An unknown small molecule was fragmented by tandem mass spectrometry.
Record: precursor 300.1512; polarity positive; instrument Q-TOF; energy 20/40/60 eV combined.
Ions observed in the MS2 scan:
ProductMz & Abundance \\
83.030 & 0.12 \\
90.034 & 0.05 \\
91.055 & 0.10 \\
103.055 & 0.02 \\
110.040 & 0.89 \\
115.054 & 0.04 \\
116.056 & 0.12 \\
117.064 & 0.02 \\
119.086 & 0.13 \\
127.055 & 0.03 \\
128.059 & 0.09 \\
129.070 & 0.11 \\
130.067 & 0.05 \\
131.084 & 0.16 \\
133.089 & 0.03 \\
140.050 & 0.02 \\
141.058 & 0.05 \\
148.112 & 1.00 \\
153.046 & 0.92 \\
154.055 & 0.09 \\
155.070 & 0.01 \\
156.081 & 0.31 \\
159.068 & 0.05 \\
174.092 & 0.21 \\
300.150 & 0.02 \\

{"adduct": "[M+H]+", "neutral_mass": "299.1434", "fragments": "153.046 C7H6FN2O+, 148.112 C10H14N+, 110.040 C6H5FN+", "formula": "C17H18FN3O", "groups": "urea, benzene ring, pyridine, aryl fluoride", "smiles": "c1cc(C)cc2c1CN(C(=O)NCc1ncccc1F)CC2"}
